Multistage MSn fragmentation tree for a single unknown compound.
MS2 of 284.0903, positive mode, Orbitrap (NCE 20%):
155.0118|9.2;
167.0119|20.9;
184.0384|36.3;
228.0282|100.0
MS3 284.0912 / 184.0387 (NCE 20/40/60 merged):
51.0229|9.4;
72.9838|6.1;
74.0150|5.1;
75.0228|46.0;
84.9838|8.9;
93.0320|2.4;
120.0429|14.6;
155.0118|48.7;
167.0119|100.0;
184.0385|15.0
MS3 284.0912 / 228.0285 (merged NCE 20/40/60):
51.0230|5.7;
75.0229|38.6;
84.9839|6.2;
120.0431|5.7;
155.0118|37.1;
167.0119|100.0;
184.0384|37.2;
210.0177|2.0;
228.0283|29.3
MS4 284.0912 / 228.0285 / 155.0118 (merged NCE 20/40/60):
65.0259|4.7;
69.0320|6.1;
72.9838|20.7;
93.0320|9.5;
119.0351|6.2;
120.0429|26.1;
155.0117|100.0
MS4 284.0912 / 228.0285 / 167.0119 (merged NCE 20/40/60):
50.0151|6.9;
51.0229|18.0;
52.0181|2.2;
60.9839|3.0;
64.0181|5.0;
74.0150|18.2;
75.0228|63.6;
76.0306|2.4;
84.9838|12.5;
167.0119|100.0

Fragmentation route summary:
C11H15ClN5O2+, minus C5H8O2 gives C6H7ClN5+
C11H15ClN5O2+, minus C4H8 gives C7H7ClN5O2+, minus C2H3NO2 gives C5H4ClN4+
C11H15ClN5O2+, minus C4H8 gives C7H7ClN5O2+, minus CH3NO2 gives C6H4ClN4+
adduct	[M+H]+
formula	C11H14ClN5O2
smiles	CC(C)(C)OC(=O)NCc1nnc2ccc(Cl)nn12
